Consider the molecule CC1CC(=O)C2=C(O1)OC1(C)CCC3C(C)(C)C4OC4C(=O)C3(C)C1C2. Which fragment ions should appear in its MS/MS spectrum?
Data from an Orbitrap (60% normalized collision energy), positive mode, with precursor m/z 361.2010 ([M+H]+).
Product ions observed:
M/Z  Intensity  assignment
55.054  0.301  C4H7+
67.054  0.332  C5H7+
69.033  1.000  C4H5O+
93.070  0.250  C7H9+
95.049  0.337  C6H7O+
97.028  0.333  C5H5O2+
99.007  0.832  C4H3O3+
105.070  0.433  C8H9+
119.085  0.700  C9H11+
123.044  0.461  C7H7O2+
131.085  0.281  C10H11+
133.101  0.473  C10H13+
141.055  0.312  C7H9O3+
143.085  0.257  C11H11+
145.101  0.464  C11H13+
155.085  0.228  C12H11+
157.101  0.271  C12H13+
159.117  0.243  C12H15+
170.109  0.626  C13H14+
173.096  0.242  C12H13O+
